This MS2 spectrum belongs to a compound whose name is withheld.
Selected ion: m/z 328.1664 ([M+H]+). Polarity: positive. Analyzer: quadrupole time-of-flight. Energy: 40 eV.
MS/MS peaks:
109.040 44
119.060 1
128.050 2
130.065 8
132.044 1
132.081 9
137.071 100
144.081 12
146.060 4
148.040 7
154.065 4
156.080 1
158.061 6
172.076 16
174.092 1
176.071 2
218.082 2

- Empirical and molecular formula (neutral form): C18H21N3O3
- Structure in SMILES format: CCn1ncc(C(=O)N2CCC(CC(=O)O)c3ccccc32)c1C
